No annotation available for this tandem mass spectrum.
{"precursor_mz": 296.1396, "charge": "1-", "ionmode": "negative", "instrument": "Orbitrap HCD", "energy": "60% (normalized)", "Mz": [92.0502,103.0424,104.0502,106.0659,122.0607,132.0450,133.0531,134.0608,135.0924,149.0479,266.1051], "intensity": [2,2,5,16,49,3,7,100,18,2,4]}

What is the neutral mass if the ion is [M-H]-? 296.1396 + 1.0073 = 297.1469 Da.
Mass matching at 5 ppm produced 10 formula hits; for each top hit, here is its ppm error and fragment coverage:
C12H20ClN7 0.0 ppm, 24%
C12H19F4N3O +1.5 ppm, 40%
C10H16FN9O +2.3 ppm, 97%
C17H19N3O2 -2.9 ppm, 100%
C8H21FN7O2P -3.2 ppm, 48%
Flag: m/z 149.0479 has no C10H16FN9O-derived formula; C17H19N3O2 gives C8H7NO2-.
The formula C17H19N3O2 best accounts for the observed fragments, at -2.9 ppm and RDBE 10.
Product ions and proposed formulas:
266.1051 C16H14N2O2-, loss of CH4N
135.0924 C8H11N2-, loss of C9H7NO2
134.0608 C8H8NO-, loss of C9H10N2O
133.0531 C8H7NO-, loss of C9H11N2O
122.0607 C7H8NO-, loss of C10H10N2O
106.0659 C7H8N-, loss of C10H10N2O2
104.0502 C7H6N-, loss of C10H12N2O2
Fragment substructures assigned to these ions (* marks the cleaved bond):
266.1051 *Cc1ccc(NC(=O)c2c[nH]c3c2C(=O)CCC3)cc1
135.0924 *Nc1ccc(CNC)cc1
134.0608 *c1c[nH]c2c1C(=O)CCC2
133.0531 *c1c[nH]c2c1C(=O)CCC2
Final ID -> CNCc1ccc(NC(=O)c2c[nH]c3c2C(=O)CCC3)cc1 | C17H19N3O2
